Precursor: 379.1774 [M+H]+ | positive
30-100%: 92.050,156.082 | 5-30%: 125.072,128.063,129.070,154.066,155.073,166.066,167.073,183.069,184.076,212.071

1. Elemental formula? C21H22N4O3
2. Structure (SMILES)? O=C(c1cccc(OCc2cccnc2)c1)N1CCOC(Cn2cccn2)C1
3. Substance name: 2-[(1H-pyrazol-1-yl)methyl]-4-{3-[(pyridin-3-yl)methoxy]benzoyl}morpholine
4. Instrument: Bruker timsTOF Pro 2
5. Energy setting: 60 eV
6. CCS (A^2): 184.4
